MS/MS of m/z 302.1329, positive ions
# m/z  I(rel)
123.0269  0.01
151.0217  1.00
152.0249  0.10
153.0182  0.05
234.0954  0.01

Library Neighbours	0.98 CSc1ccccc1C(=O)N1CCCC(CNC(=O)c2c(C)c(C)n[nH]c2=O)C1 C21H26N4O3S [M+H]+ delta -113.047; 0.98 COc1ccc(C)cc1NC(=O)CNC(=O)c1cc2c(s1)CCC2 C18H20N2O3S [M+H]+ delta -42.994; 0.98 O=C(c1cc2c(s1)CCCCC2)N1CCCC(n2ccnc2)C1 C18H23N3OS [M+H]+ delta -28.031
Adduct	[M+H]+
Formula	C16H19N3OS
Precursor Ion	C16H20N3OS+
Fragments	151.0217 C8H7OS+
Smiles	O=C(c1cc2c(s1)CCC2)N1CCCC(n2ccnc2)C1
Name	1-{4H,5H,6H-cyclopenta[b]thiophene-2-carbonyl}-3-(1H-imidazol-1-yl)piperidine
Instrument	Bruker timsTOF Pro 2
Collision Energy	40 eV
Ccs	175.1
